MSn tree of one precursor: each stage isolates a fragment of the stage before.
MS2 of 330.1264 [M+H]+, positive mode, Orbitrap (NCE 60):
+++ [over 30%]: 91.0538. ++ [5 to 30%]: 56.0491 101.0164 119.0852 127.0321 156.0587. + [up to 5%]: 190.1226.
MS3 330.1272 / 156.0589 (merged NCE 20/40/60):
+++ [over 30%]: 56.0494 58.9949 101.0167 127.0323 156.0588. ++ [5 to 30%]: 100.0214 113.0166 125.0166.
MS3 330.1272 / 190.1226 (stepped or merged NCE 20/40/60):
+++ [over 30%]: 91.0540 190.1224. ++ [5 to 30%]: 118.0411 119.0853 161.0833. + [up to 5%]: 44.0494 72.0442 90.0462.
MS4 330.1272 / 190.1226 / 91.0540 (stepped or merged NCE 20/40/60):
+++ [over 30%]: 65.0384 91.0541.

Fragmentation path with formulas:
C17H20N3O2S+, minus C11H10O2 gives C6H10N3S+
C17H20N3O2S+, minus C5H4N2OS gives C12H16NO+, minus C5H9NO gives C7H7+
1. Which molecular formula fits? C17H19N3O2S
2. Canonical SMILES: C1(=O)CN(C(=O)C(CC)c2ccccc2)CCN1c1nccs1
